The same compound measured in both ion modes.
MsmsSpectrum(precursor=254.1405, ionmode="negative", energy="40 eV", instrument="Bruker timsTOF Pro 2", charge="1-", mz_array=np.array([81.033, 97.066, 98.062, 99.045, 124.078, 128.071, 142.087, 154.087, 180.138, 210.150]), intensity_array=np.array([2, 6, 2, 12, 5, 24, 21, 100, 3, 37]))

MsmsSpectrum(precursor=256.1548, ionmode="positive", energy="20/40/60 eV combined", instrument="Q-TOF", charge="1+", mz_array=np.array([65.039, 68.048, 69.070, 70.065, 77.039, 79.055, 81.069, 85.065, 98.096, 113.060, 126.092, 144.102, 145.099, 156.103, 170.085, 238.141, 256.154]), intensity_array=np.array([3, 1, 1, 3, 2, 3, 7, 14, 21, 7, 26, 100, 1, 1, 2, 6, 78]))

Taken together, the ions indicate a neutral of 255.1478 from 254.1405 as [M-H]-; 255.1475 from 256.1548 as [M+H]+.
Q: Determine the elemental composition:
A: C13H21NO4
Q: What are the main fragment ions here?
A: from the [M-H]- precursor, 210.150 C12H20NO2-; 154.087 C8H12NO2-; 142.087 C7H12NO2-; 128.071 C6H10NO2-; 99.045 C5H7O2-
Q: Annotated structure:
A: CC1CCC(C(=O)O)CN1C(=O)C1CCCOC1
